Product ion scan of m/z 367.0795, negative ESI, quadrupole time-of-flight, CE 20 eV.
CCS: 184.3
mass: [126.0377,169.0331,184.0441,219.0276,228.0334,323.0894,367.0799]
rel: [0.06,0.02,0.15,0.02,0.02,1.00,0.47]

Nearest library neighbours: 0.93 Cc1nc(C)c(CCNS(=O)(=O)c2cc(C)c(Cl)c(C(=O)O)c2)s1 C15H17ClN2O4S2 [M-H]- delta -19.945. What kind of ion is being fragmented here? [M-H]-. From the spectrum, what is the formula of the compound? C16H20N2O4S2. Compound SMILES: Cc1nc(C)c(CCNS(=O)(=O)c2cc(C(=O)O)c(C)cc2C)s1. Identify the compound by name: 5-{[2-(2,4-dimethyl-1,3-thiazol-5-yl)ethyl]sulfamoyl}-2,4-dimethylbenzoic acid.
